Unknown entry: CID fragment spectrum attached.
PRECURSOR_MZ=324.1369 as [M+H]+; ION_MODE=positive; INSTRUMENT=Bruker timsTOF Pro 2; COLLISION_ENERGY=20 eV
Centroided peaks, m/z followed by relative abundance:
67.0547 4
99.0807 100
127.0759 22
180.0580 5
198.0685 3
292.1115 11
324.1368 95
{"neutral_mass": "323.1288", "formula": "C17H22ClNO3", "name": "2-(3-chlorophenyl)-4-[1-(methoxymethyl)cyclobutanecarbonyl]morpholine", "smiles": "COCC1(C(=O)N2CCOC(c3cccc(Cl)c3)C2)CCC1"}
